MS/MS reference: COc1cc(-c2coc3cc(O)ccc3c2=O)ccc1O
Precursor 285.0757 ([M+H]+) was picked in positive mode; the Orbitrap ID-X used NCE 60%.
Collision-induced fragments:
[134.0361,75](C8H6O2+) [137.0232,89] [197.0597,48] [213.0548,100] [214.0626,42] [225.0548,61](C14H9O3+) [253.0496,58](C15H9O4+) [269.0447,37](C15H9O5+)
